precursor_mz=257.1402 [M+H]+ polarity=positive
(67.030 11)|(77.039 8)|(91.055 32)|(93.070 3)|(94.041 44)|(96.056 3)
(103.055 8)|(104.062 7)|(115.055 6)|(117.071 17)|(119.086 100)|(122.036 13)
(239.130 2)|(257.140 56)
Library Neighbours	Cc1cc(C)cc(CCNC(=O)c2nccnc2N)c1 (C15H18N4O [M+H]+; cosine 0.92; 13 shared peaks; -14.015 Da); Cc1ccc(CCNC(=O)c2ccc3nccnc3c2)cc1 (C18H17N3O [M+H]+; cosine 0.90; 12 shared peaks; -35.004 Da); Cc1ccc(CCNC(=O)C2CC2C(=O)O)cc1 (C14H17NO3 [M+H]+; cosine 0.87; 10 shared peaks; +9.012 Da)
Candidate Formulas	C14H16N4O (+2.0 ppm), C10H21FO6 (+2.8 ppm), C13H20O5 (+7.2 ppm); 14 CHNOPSFCl formulas within 10 ppm
Formula	C14H16N4O
Diagnostic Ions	91.055 = benzyl/tropylium; 77.039 = phenyl
Smiles	Cc1ccc(CCNC(=O)c2nccnc2N)cc1
Instrument	Bruker timsTOF Pro 2
Collision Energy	stepped 20/40/60 eV
Ccs	165.1
